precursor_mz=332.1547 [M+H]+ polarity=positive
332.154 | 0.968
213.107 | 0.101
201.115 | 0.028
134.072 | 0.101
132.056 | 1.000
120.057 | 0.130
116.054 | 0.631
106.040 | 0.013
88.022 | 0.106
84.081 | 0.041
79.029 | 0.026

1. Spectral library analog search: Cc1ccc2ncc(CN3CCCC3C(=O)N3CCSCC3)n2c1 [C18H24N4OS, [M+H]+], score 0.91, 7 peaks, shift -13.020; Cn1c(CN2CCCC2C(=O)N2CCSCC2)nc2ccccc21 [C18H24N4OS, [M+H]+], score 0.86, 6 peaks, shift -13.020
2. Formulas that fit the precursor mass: C16H21N5OS (+2.2 ppm), C10H23F2N5O3S (-4.7 ppm), C12H21N5O6 (-5.3 ppm), C10H24Cl2FN7 (+6.0 ppm); 42 CHNOPSFCl formulas within 10 ppm
3. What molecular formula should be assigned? C16H21N5OS
4. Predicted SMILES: N1(Cc2cn3cccnc3n2)CCCC1C(=O)N1CCSCC1
5. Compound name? 4-[1-({imidazo[1,2-a]pyrimidin-2-yl}methyl)pyrrolidine-2-carbonyl]thiomorpholine
6. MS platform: Bruker timsTOF Pro 2
7. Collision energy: 20/40/60 eV combined
8. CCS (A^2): 179.6
